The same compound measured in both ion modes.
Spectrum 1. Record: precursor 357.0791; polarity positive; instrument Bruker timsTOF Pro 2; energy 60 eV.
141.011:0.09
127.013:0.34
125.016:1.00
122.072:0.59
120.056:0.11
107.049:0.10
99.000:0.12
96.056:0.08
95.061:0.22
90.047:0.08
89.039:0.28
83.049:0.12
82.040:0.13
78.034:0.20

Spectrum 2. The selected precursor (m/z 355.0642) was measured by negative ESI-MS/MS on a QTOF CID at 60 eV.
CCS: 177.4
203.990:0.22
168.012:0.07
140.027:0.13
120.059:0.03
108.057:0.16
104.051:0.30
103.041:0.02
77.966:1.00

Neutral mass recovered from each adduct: 356.0718 from 357.0791 as [M+H]+, 356.0715 from 355.0642 as [M-H]-.
Formula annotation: C14H17ClN4O3S
Note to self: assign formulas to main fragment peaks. from the [M+H]+ precursor, 125.016 C7H6Cl+, 122.072 C6H8N3+, 89.039 C7H5+, 82.040 C3H4N3+, 78.034 C5H4N+
Output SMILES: Cc1ccc(S(=O)(=O)NCC2CCOC2c2ncn[nH]2)c(Cl)c1
